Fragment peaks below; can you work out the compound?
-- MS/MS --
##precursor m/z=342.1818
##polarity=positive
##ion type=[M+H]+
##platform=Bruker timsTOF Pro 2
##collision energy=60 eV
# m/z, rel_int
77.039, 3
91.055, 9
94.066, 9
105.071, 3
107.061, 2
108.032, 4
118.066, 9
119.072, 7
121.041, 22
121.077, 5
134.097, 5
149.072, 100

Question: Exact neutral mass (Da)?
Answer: 341.1739
Question: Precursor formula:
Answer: C19H24N3O3+
Question: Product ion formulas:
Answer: 149.072 C8H9N2O+; 121.077 C7H9N2+; 121.041 C6H5N2O+; 118.066 C8H8N+; 91.055 C7H7+
Question: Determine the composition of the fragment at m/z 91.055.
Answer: C7H7+
Question: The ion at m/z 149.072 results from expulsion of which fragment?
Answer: C11H15NO2
Question: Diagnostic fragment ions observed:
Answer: 77.039 = phenyl
Question: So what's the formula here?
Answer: C19H23N3O3
Question: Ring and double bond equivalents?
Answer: 10
Question: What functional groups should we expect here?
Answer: ester, amide, methoxy, benzene ring, pyrazole
Question: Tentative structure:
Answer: COC(=O)CCN(C(=O)c1cnn2c1CCCC2)c1ccccc1C
